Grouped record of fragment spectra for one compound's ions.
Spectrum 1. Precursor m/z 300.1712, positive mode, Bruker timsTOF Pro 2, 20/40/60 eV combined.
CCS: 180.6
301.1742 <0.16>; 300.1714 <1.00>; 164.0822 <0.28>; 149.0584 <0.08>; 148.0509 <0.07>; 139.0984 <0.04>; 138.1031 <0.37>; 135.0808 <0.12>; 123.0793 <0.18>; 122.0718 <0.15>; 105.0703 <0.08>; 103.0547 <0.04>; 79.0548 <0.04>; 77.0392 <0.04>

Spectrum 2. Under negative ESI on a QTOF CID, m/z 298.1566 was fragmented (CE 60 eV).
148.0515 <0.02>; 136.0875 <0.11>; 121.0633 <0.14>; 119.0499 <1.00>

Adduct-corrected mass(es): 299.1639 from 300.1712 as [M+H]+, 299.1639 from 298.1566 as [M-H]-.
Question: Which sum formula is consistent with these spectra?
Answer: C17H21N3O2
Question: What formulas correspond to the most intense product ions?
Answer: from the [M+H]+ precursor, 164.0822 C8H10N3O+, 138.1031 C7H12N3+, 135.0808 C9H11O+, 123.0793 C8H11O+, 122.0718 C6H8N3+
Question: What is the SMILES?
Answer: COc1cccc(C(C)C(=O)Nc2cnc(C(C)C)nc2)c1
